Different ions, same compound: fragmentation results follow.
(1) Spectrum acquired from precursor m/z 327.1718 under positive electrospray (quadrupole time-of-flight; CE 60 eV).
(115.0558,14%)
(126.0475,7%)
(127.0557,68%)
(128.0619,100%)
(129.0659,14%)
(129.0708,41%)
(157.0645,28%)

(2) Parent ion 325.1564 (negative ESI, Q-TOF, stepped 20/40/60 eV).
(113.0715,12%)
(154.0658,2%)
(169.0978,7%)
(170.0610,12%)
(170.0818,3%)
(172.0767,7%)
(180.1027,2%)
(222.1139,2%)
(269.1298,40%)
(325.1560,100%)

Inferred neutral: 326.1645 from 327.1718 as [M+H]+; 326.1637 from 325.1564 as [M-H]-
Which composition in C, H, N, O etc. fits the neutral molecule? C19H22N2O3. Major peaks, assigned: from the [M-H]- precursor, 269.1298 C16H17N2O2-, 172.0767 C11H10NO-, 170.0610 C11H8NO-, 169.0978 C8H13N2O2-, 113.0715 C5H9N2O-. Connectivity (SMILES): CCC(=O)N1CCC(C(=O)NC(c2ccccc2)c2ccco2)C1.
